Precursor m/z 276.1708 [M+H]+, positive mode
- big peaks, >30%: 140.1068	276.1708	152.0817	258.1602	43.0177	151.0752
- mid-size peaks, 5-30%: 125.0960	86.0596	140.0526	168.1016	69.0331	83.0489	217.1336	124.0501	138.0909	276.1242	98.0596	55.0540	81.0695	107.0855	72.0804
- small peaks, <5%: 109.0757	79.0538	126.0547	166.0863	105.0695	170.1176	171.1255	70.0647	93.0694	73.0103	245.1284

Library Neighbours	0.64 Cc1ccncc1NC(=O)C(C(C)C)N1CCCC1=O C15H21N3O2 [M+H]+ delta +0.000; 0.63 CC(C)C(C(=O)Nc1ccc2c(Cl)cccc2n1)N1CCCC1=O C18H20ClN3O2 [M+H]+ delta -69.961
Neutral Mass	275.1634
Candidate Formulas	C15H21N3O2 (+0.5 ppm), C8H21N9S (-2.0 ppm), C10H22ClN7 (+3.6 ppm); 4 CHNOPSFCl formulas within 5 ppm
Formula	C15H21N3O2
Smiles	C(C)(C)c1cc(C(=O)Nc2n[nH]c(CC)c2C)c(C)o1
Instrument	Orbitrap ID-X
Collision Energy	stepped or merged NCE 20/30/60
